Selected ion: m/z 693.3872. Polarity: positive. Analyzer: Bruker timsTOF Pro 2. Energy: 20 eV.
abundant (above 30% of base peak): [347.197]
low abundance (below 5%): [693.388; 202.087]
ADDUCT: [2M+H]+
FORMULA: C19H26N2O4
FRAGMENTS: 347.197 C19H27N2O4+
RDBE: 8
SMILES: COC(=O)C(CC(C)C)NC(=O)c1ccc(N2CCCCC2=O)cc1
